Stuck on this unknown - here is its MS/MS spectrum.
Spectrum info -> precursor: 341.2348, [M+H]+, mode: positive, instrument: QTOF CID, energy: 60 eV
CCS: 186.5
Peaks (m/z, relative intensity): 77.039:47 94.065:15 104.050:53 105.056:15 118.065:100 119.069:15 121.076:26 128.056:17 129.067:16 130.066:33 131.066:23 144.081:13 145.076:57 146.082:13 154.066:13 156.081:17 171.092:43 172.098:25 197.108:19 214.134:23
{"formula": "C20H28N4O", "smiles": "Cc1nn(-c2ccccc2)c(C)c1NC(C)C(=O)N1CCCCCC1"}
